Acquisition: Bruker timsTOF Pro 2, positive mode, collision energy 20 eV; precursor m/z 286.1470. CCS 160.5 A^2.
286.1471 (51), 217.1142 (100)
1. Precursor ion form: [M+H]+
2. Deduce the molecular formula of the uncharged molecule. C15H16FN5
3. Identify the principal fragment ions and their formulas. 217.1142 C13H14FN2+
4. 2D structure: N#Cc1ccc(F)cc1CN1CCCCC1c1nc[nH]n1
